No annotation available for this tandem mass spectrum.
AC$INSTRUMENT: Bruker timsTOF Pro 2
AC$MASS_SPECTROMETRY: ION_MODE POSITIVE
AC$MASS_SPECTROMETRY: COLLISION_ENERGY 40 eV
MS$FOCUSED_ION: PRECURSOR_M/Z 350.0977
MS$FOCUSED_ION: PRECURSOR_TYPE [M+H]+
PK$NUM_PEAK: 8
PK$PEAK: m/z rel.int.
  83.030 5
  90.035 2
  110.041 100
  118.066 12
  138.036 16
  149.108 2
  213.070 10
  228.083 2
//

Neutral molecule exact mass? 349.0896. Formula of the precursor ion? C16H17FN3O3S+. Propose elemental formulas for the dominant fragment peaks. 138.036 C7H5FNO+, 110.041 C6H5FN+. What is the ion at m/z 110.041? C6H5FN+. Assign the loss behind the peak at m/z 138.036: C9H12N2O2S. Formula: C16H16FN3O3S. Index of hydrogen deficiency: 10. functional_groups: amide; sulfonamide; benzene ring; pyridine; aryl fluoride. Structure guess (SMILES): CNS(=O)(=O)c1ccc2c(c1)N(C(=O)Cc1ncccc1F)CC2.
